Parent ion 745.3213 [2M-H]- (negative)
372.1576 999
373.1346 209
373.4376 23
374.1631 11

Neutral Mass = 373.1651
Formula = C20H19N7O
Precursor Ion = C40H37N14O2-
Fragments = 372.1576 C20H18N7O-
Instrument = Bruker timsTOF Pro 2
Collision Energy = 40 eV
Ccs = 268.5
